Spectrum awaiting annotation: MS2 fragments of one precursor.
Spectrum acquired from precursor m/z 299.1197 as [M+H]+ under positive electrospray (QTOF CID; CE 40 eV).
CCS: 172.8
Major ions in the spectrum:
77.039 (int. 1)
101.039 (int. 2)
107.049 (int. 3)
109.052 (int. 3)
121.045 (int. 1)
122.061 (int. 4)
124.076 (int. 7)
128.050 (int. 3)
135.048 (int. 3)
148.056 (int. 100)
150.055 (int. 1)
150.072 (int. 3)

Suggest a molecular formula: C17H15FN2O2
SMILES: Cc1ccc(NC(=O)Cc2c[nH]c3cc(F)ccc23)cc1O
